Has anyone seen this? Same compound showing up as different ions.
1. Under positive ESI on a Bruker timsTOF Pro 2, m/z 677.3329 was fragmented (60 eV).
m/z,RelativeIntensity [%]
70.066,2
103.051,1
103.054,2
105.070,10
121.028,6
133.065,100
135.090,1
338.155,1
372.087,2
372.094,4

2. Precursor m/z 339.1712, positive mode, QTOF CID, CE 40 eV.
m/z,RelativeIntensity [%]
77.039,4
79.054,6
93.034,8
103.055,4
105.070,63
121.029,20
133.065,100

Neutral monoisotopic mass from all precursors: 338.1628 from 677.3329 as [2M+H]+; 338.1639 from 339.1712 as [M+H]+.
{"formula": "C20H22N2O3", "fragments": "from the [M+H]+ precursor, 133.065 C9H9O+; 121.029 C7H5O2+; 105.070 C8H9+; 93.034 C6H5O+; 79.054 C6H7+", "smiles": "Cc1cccc(C(=O)N2CCN(C(=O)c3cccc(O)c3)CC2)c1C"}
